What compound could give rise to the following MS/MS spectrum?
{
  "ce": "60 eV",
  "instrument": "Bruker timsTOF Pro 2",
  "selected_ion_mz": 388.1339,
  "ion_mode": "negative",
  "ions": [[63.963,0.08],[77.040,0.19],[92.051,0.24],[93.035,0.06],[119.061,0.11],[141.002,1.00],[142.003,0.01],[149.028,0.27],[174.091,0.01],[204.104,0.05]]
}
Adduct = [M-H]-
Formula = C19H23N3O4S
Smiles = O=C(NC1CCCc2cn[nH]c21)C1(S(=O)(=O)c2ccccc2)CCOCC1
